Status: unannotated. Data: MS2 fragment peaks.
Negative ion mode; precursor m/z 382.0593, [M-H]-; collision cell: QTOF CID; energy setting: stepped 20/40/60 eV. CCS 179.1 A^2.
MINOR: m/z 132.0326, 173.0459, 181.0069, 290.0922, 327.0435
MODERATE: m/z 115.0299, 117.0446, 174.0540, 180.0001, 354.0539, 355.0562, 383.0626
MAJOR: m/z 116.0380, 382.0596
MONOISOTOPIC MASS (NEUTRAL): 383.0664. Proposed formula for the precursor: C15H11F3N5O2S-. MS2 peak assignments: 174.0540 C8H7F3N-. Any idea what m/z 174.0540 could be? C8H7F3N-. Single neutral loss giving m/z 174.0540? C7H4N4O2S. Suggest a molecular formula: C15H12F3N5O2S. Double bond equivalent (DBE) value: 11. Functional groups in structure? aniline nitrogen; sulfonamide; benzene ring; trifluoromethyl. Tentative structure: Cc1ccc(NS(=O)(=O)c2cccc(-n3cnnn3)c2)cc1C(F)(F)F.
